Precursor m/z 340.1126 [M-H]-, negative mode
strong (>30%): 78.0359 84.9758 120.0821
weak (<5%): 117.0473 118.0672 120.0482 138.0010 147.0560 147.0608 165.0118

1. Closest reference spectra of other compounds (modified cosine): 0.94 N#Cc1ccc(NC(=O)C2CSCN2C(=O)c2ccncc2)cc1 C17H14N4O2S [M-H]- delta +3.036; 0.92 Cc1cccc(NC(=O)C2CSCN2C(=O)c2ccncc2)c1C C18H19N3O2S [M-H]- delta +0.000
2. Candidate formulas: C12H18F3N3O5 (+0.1 ppm), C9H21FN7O2PS (-0.1 ppm), C18H19N3O2S (+0.2 ppm), C10H23N5O4S2 (+2.1 ppm), C11H24N3O5PS (+7.2 ppm); 62 CHNOPSFCl formulas within 10 ppm
3. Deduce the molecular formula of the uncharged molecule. C18H19N3O2S
4. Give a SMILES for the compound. Cc1ccc(NC(=O)C2CSCN2C(=O)c2cccnc2)cc1C
5. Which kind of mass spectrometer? Bruker timsTOF Pro 2
6. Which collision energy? 60 eV
7. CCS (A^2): 185.3
